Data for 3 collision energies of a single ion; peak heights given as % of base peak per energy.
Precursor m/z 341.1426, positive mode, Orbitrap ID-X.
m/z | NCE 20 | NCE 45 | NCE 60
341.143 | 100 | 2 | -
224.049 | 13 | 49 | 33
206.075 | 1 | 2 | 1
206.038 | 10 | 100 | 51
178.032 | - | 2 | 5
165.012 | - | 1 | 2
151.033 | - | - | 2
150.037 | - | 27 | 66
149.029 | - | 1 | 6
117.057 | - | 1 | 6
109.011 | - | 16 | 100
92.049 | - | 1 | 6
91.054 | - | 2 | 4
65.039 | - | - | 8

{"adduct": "[M+H]+", "fragments": "206.038 C9H8N3OS+", "formula": "C18H20N4OS", "smiles": "Cc1nc(C)c(-c2cc(C(=O)NCCCc3ccccc3)n[nH]2)s1"}
